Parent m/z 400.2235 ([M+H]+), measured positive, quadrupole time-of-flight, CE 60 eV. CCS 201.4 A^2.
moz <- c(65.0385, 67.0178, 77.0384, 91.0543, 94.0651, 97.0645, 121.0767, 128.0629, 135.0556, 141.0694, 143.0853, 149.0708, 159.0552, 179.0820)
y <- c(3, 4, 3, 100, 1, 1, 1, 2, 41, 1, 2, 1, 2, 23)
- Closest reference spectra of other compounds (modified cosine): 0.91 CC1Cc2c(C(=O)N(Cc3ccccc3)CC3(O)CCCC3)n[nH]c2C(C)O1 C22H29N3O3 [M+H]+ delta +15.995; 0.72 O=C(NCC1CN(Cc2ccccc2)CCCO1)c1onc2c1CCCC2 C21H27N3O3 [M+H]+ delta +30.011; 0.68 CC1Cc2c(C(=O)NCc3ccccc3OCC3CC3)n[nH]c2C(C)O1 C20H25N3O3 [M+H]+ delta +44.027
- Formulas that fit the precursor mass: C22H29N3O4 (+1.0 ppm), C17H30ClN7O2 (+3.2 ppm), C16H30N7O3P (+3.6 ppm), C13H34N7O3PS (-4.8 ppm), C17H27F2N7O2 (-8.0 ppm); 64 CHNOPSFCl formulas within 10 ppm
- What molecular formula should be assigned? C22H29N3O4
- Give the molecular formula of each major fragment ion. 179.0820 C9H11N2O2+; 135.0556 C7H7N2O+; 91.0543 C7H7+; 77.0384 C6H5+; 67.0178 C4H3O+
- Please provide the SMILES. CC1Cc2c(C(=O)N(Cc3ccccc3)CC3(O)CCOCC3)n[nH]c2C(C)O1
